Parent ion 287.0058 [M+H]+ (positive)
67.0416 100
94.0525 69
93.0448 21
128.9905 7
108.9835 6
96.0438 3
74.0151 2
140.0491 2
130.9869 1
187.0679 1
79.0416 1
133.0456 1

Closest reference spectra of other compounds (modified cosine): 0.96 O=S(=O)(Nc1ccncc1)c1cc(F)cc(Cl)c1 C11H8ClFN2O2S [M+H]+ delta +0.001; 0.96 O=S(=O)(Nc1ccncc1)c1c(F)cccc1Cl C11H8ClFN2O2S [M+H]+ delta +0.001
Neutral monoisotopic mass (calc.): 285.9979
Formulas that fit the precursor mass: C11H8ClFN2O2S (+2.2 ppm), C8H7Cl2F3N4 (-5.1 ppm), C10H3N6O3P (-6.6 ppm), C12H3FN4O2S (+8.6 ppm), C8H8F2O7S (+9.2 ppm); 62 CHNOPSFCl formulas within 10 ppm
Which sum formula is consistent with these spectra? C11H8ClFN2O2S
Which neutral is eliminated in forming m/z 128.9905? C5H6N2O2S
What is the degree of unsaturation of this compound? 8
Candidate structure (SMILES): O=S(=O)(Nc1ccncc1)c1cccc(Cl)c1F
Instrument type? Bruker timsTOF Pro 2
CE: 60 eV
Collision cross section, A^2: 160.1
